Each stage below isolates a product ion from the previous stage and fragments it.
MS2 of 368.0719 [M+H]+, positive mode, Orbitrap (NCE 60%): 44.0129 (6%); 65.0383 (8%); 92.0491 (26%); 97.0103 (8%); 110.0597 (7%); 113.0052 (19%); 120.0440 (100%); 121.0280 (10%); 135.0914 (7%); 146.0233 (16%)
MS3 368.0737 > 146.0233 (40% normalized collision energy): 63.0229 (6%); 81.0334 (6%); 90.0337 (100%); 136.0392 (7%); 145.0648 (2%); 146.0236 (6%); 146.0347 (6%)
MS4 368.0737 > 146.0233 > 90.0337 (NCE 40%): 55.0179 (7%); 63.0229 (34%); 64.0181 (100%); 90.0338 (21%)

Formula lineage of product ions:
C15H18N3O4S2+ -(C7H14N2O2S2)-> C8H4NO2+ -(C2O2)-> C6H4N+
1. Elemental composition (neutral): C15H17N3O4S2
2. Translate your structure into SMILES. CCNC(=O)c1ccc(NC(=O)Cc2ccc(S(N)(=O)=O)s2)cc1
